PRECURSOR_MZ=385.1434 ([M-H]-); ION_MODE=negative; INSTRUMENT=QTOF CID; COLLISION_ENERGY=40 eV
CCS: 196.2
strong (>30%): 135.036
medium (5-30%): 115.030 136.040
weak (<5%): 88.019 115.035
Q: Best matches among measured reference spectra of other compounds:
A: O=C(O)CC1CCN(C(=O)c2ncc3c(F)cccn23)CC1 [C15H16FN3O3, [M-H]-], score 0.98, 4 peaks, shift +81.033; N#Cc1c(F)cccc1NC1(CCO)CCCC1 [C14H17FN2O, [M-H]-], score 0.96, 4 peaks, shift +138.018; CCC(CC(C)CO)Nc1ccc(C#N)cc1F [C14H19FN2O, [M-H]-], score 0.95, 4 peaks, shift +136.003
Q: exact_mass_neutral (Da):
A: 386.1503
Q: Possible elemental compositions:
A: C18H19FN6O3 (+1.1 ppm), C14H24F2N2O8 (+1.6 ppm), C17H24ClFN4O3 (-3.7 ppm), C11H24FN6O6P (+7.2 ppm); 114 CHNOPSFCl formulas within 10 ppm
Q: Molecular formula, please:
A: C18H19FN6O3
Q: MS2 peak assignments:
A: 135.036 C7H4FN2-, 115.030 C7H3N2-
Q: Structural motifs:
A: amide, pyridine, pyrrolidine, imidazole, pyrimidine, aryl fluoride
Q: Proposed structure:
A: Cn1c(N2CCC(NC(=O)c3ncc4c(F)cccn34)C2)cc(=O)n(C)c1=O
